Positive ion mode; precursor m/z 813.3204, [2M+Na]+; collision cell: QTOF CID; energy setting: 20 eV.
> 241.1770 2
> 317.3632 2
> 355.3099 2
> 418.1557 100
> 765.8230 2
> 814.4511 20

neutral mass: 395.1645
formula: C22H22FN3O3
precursor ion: C44H44F2N6NaO6+
